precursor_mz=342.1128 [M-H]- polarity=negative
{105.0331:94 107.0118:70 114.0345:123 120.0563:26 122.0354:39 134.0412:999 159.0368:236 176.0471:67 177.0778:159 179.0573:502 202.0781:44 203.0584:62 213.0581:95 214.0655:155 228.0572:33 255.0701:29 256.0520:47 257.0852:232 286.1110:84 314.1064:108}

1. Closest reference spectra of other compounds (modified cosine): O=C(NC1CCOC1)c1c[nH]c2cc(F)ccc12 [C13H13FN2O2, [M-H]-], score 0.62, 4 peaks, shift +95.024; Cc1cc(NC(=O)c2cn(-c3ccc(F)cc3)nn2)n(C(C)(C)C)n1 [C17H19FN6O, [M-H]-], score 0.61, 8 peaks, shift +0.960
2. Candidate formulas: C15H14FN7O2 (+2.3 ppm), C16H22ClNO5 (+4.2 ppm), C11H19F6NO4 (-5.1 ppm); 70 CHNOPSFCl formulas within 10 ppm
3. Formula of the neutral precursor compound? C15H14FN7O2
4. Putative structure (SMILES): c1nn(CC(=O)NC)cc1NC(=O)c1cn(-c2ccc(F)cc2)nn1
5. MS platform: Bruker timsTOF Pro 2
6. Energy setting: stepped 20/40/60 eV
7. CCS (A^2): 189.5
